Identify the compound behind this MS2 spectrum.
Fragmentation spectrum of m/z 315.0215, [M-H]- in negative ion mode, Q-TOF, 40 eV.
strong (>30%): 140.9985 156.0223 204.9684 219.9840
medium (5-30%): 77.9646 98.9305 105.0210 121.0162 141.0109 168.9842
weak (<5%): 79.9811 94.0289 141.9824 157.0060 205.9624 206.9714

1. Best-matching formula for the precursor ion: C12H12ClN2O4S-
2. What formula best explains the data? C12H13ClN2O4S
3. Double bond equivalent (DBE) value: 7
4. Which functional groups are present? amide, methoxy, sulfonamide, benzene ring, aryl chloride, alkyne
5. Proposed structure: C#CCC(NS(=O)(=O)c1cc(OC)ccc1Cl)C(N)=O
6. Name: 2-(2-chloro-5-methoxybenzenesulfonamido)pent-4-ynamide
